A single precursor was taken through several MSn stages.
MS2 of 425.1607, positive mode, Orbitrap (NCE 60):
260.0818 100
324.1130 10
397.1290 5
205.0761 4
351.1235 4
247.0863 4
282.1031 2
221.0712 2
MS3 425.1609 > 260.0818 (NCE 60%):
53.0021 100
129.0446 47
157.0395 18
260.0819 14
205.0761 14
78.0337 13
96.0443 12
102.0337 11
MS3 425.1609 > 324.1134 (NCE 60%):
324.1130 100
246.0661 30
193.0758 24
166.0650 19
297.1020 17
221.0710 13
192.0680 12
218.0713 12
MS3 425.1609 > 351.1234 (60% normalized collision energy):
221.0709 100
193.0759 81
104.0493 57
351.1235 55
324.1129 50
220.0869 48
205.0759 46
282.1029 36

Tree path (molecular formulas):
C25H21N4O3+ -(C9H11NO2)-> C16H10N3O+
C25H21N4O3+ -(C3H6O2)-> C22H15N4O+
The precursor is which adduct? [M+H]+
What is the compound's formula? C25H20N4O3
Propose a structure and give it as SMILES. c1cnccc1-c1nc(-c2ccccc2)ncc1C(=O)Nc1cccc(C(=O)OCC)c1
Q: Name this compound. ETHYL 3-[2-PHENYL-4-(PYRIDIN-4-YL)PYRIMIDINE-5-AMIDO]BENZOATE
